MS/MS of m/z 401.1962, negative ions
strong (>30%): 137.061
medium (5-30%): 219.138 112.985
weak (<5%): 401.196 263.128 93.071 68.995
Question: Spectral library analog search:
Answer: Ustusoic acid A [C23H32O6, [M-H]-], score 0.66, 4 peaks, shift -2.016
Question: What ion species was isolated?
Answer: [M-H]-
Question: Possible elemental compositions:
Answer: C15H34N2O8S (-0.3 ppm), C23H30O6 (-1.9 ppm), C14H32FN4O6P (-2.2 ppm), C16H36ClN2O5P (-3.9 ppm); 48 CHNOPSFCl formulas within 5 ppm
Question: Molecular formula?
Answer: C23H30O6
Question: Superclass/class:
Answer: Fatty acid esters
Question: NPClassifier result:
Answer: Terpenoids > Sesquiterpenoids > Drimane sesquiterpenoids
Question: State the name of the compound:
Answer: Ustusoic acid B
Question: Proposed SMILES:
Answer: O=CC1=CC(OC(=O)C=CC=CC=CC)C2C(C)(C)CCCC2(C)C1(O)C(=O)O
Question: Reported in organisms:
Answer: Aspergillus ustus
Question: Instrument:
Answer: Orbitrap ID-X
Question: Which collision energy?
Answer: stepped or merged NCE 20/30/60
